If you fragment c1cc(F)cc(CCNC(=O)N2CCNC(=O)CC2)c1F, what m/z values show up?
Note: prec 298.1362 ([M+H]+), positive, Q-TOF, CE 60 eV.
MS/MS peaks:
70.028 6 C3H4NO+
73.076 9 C3H9N2+
75.023 5 C6H3+
86.060 100 C4H8NO+
99.056 19 C4H7N2O+
101.039 47 C8H5+
121.044 17 C8H6F+
141.048 6
CCS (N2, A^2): 158.4
